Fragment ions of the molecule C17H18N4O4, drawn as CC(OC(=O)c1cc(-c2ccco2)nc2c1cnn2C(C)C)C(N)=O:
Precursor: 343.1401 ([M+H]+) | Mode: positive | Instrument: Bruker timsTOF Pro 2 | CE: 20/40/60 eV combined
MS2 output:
≤ 5 %: m/z 103.054 104.050 130.062 146.061 156.055 [C9H6N3+] 174.058 184.051 [C10H6N3O+] 201.053
5–30 %: m/z 131.061 157.064 202.061 [C10H8N3O2+] 272.104 [C14H14N3O3+] 301.094 [C14H13N4O4+]
> 30 %: m/z 230.057 [C11H8N3O3+] 343.141 [C17H19N4O4+]
